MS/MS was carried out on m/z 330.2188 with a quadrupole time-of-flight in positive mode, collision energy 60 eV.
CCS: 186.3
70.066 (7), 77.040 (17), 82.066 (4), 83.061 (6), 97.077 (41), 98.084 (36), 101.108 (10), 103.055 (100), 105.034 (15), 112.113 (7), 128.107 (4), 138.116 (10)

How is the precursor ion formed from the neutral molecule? [M+H]+
Formula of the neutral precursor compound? C19H27N3O2
Precursor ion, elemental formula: C19H28N3O2+
Key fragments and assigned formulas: 138.116 C8H14N2+; 101.108 C5H13N2+; 98.084 C5H10N2+; 97.077 C5H9N2+; 77.040 C6H5+
Substructures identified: alcohol, tertiary amine, benzene ring, piperazine
Connectivity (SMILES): CCC(C)(O)CN1CCN(Cc2nc(-c3ccccc3)co2)CC1
